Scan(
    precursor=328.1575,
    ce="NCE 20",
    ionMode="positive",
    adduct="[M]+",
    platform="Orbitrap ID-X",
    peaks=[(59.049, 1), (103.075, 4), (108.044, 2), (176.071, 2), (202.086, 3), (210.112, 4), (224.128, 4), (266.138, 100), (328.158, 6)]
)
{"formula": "C16H26NO4S+", "class": "Benzenoids > Phenol ethers", "name": "Suplatast", "smiles": "CCOCC(O)COc1ccc(NC(=O)CC[S+](C)C)cc1"}
